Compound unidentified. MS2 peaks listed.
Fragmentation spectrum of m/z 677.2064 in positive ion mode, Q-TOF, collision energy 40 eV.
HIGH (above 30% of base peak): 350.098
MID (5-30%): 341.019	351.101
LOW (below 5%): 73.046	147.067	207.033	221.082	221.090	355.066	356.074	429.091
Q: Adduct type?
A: [2M+Na]+
Q: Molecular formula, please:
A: C16H16F3NO3
Q: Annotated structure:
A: O=C(O)C1CCCN1C(=O)C1CC1c1ccccc1C(F)(F)F
